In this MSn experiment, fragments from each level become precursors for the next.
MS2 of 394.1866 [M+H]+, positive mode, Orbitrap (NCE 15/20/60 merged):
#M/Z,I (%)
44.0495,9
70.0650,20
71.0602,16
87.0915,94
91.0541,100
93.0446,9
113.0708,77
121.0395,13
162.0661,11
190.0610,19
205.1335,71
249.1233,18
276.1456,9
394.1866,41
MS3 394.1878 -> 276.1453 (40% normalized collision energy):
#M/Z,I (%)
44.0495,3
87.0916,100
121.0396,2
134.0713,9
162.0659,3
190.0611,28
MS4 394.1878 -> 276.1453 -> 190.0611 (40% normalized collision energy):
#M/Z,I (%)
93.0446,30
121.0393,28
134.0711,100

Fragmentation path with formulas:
C21H24N5O3+ -(C8H6O)-> C13H18N5O2+ -(C4H10N2)-> C9H8N3O2+
- Molecular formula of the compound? C21H23N5O3
- Annotated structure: Cn1cc(NC(=O)N2CCN(C(=O)Cc3ccccc3)CC2)c(-c2ccco2)n1
